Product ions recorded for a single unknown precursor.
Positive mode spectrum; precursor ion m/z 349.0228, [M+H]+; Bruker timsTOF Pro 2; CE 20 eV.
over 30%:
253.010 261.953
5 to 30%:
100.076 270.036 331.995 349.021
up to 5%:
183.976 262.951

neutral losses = H3N (ammonia) to 331.995
formula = C12H17BrN2O3S
rdbe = 5
smiles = CC(C)(CNc1c(Br)cccc1S(C)(=O)=O)C(N)=O
